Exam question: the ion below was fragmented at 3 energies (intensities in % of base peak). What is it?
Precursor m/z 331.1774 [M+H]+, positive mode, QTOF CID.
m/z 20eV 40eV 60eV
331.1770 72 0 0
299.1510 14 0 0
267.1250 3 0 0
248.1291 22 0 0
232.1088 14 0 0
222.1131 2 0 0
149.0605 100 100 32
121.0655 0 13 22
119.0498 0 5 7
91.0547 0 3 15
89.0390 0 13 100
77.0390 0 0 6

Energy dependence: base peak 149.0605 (C9H9O2+) at low CE -> 89.0390 (C7H5+) at high CE.
Q: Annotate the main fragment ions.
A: 299.1510 C16H19N4O2+, 248.1291 C14H18NO3+, 149.0605 C9H9O2+, 121.0655 C8H9O+, 91.0547 C7H7+, 89.0390 C7H5+
Q: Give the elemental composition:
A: C17H22N4O3
Q: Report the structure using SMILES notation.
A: COCc1cccc(C(=O)N2CC(OC)CC2c2nncn2C)c1
